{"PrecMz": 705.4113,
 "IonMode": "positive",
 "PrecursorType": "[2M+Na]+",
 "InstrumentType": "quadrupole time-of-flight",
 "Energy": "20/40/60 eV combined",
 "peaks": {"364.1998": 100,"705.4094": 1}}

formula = C20H27N3O2
